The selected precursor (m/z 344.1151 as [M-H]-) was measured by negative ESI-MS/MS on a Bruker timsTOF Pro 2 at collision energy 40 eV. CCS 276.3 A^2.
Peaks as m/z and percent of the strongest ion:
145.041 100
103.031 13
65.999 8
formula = C19H15N5O2
smiles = c1cnccc1-c1cc(C(=O)Nc2ccc(Cn3cccn3)cc2)no1
